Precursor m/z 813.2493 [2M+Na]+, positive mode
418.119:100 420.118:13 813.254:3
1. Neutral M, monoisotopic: 395.1304
2. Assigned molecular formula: C21H21N3O3S
3. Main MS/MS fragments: 418.119 C21H21N3NaO3S+
4. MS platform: Bruker timsTOF Pro 2
5. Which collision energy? 20 eV
6. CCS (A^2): 280.5
